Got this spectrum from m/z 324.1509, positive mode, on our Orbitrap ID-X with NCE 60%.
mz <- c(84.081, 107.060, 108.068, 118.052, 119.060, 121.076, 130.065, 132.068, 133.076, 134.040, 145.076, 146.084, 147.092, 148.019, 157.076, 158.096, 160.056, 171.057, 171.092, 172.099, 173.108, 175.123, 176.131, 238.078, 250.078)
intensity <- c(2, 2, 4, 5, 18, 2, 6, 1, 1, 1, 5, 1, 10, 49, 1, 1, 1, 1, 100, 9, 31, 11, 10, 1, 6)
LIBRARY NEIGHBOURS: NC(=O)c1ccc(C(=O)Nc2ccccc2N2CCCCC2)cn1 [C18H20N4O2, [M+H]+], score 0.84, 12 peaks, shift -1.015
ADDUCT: [M+H]+
FORMULA: C19H18FN3O
FRAGMENTS: 176.131 C11H16N2+, 175.123 C11H15N2+, 173.108 C11H13N2+, 172.099 C11H12N2+, 171.092 C11H11N2+, 148.019 C8H3FNO+, 147.092 C9H11N2+, 119.060 C7H7N2+
NAME: 4-cyano-2-fluoro-N-(2-piperidin-1-ylphenyl)benzamide
SMILES: N#Cc1ccc(C(=O)Nc2ccccc2N2CCCCC2)c(F)c1
